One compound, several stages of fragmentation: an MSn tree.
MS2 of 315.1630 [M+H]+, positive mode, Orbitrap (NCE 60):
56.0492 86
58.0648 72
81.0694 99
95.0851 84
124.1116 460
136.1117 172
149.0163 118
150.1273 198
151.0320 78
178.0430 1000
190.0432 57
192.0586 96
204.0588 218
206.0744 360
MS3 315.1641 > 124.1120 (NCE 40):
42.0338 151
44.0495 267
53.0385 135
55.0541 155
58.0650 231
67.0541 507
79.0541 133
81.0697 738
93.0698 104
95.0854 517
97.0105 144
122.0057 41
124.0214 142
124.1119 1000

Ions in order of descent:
C17H23N4S+ -(C9H9N3S)-> C8H14N+
Predicted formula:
C17H22N4S
Output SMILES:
Cc1csc2c(N3CC(N4CC5CCCC5C4)C3)ncnc12
